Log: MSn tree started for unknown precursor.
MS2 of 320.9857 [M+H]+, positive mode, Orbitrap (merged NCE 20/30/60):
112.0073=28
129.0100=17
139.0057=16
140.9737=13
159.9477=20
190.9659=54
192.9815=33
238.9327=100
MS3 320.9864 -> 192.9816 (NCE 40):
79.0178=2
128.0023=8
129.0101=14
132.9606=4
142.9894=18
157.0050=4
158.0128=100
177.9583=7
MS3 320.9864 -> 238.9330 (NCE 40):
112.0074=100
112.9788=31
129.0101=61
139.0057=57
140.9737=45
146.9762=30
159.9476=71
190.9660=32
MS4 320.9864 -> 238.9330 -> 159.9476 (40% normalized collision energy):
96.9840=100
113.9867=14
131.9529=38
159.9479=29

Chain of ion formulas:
C11H11Cl2N2O3S+ -(C4H6N2)-> C7H5Cl2O3S+ -(CH3O2S)-> C6H2Cl2O+
Formula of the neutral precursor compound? C11H10Cl2N2O3S. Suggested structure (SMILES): COc1cc(Cl)c(S(=O)(=O)n2ccc(C)n2)cc1Cl.
